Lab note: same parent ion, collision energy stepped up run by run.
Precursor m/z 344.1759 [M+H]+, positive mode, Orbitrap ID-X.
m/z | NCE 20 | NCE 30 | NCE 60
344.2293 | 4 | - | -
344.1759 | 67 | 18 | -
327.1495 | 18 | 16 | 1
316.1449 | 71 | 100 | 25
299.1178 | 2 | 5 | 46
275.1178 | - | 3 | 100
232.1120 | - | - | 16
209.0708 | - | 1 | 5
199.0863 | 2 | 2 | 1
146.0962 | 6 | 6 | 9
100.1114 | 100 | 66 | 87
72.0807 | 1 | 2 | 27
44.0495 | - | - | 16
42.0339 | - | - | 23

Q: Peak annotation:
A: 327.1495 C22H19N2O+, 316.1449 C20H18N3O+, 299.1178 C20H15N2O+, 275.1178 C18H15N2O+, 232.1120 C17H14N+, 72.0807 C4H10N+, 44.0495 C2H6N+, 42.0339 C2H4N+
Q: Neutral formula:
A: C22H21N3O
Q: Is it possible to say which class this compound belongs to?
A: Pyridines and derivatives / Phenylpyridines
Q: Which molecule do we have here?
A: AZD-26
Q: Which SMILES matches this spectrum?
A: C1(N)(c2ccc(-c3ncc(C(N)=O)cc3-c3ccccc3)cc2)CCC1
